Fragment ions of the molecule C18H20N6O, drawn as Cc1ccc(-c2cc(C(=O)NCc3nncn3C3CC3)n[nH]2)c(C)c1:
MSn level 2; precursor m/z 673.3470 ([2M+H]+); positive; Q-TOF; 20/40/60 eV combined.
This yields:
+++, over 30%: 337.1771 [C18H21N6O+]
++, 5 to 30%: 139.0984 [C6H11N4+]; 199.0872 [C12H11N2O+]
+, up to 5%: 122.0721 [C6H8N3+]; 319.1654 [C18H19N6+]
Ion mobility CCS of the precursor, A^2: 268.0
